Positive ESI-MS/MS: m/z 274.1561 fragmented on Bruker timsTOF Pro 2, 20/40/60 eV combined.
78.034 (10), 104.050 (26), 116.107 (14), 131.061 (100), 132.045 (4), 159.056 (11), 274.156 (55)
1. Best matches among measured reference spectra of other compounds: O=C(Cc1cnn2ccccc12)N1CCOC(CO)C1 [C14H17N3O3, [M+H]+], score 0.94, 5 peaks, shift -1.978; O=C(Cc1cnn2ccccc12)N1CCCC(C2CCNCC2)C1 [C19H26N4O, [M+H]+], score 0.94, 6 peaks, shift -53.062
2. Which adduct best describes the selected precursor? [M+H]+
3. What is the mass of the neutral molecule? 273.1477
4. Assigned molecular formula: C15H19N3O2
5. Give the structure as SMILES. CC1CN(C(=O)Cc2cnn3ccccc23)CCCO1
